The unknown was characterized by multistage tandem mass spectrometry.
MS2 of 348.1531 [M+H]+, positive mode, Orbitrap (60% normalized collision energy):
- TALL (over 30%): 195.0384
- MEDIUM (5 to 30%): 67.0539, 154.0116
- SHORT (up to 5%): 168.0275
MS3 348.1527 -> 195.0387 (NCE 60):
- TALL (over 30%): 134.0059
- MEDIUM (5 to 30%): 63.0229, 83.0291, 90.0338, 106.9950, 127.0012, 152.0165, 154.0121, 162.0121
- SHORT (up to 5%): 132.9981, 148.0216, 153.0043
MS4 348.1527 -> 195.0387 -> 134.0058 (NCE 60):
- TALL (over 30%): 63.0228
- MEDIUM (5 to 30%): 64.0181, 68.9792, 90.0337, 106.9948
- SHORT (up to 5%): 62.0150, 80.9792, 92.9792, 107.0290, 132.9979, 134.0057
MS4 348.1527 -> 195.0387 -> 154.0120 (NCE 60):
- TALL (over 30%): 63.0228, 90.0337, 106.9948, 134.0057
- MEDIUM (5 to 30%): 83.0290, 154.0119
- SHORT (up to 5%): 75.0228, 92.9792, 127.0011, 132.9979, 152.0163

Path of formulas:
C18H23FN3OS+ -(C9H15NO)-> C9H8FN2S+ -(C2H4FN)-> C7H4NS+
C18H23FN3OS+ -(C9H15NO)-> C9H8FN2S+ -(C2H3N)-> C7H5FNS+
{"formula": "C18H22FN3OS", "smiles": "CN(CC(=O)NCCC1=CCCCC1)c1nc2c(F)cccc2s1"}
